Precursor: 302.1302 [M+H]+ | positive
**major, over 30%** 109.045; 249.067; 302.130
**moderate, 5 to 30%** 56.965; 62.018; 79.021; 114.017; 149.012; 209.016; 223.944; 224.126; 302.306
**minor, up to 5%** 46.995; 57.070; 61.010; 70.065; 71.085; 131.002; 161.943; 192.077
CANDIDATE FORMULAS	C16H16FN3O2 (+0.9 ppm), C18H20ClNO (-1.4 ppm), C11H19F4N3S (-2.2 ppm), C14H21FNO3P (-4.6 ppm); 17 CHNOPSFCl formulas within 5 ppm
FORMULA	C16H16FN3O2
PRECURSOR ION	C16H17FN3O2+
FRAGMENTS	249.067 C15H9N2O2+; 192.077 C9H10N3O2+; 109.045 C7H6F+; 57.070 C4H9+
DIAGNOSTIC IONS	109.045 = fluorobenzyl; 70.065 = pyrrolinium (proline/pyrrolidine immonium); 57.070 = butyl cation
GROUPS	amide, benzene ring, pyrrolidine, aryl fluoride
SMILES	O=C(c1ccc(=O)n(Cc2cccc(F)c2)n1)N1CCCC1
INSTRUMENT	Orbitrap ID-X
COLLISION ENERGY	merged NCE 20/30/60
